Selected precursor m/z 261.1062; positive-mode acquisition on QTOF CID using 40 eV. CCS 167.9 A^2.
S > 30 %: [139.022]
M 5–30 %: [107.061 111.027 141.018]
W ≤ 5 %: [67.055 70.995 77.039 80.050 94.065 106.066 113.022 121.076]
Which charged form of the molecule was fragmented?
[M+H]+
Exact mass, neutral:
260.0983
Identify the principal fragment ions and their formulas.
139.022 C7H7OS+, 111.027 C6H7S+, 107.061 C6H7N2+, 80.050 C5H6N+, 77.039 C6H5+
m/z 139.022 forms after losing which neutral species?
C7H10N2
Best-fit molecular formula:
C14H16N2OS
Which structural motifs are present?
amide, pyridine, thiophene
Enter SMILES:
Cc1cc(C(=O)NC(C)c2ccncc2)c(C)s1
